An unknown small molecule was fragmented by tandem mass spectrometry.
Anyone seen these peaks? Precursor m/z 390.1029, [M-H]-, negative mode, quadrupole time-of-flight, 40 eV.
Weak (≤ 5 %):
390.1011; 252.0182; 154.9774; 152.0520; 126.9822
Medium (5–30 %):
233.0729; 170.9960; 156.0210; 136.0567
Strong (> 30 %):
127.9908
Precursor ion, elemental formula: C19H18ClFN3O3-. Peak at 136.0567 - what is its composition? C8H7FN-. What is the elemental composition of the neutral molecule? C19H19ClFN3O3. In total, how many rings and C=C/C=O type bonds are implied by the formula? 11. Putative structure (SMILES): CCOc1ncc(C(=O)NC2CCN(Cc3ccc(F)cc3)C2=O)cc1Cl.
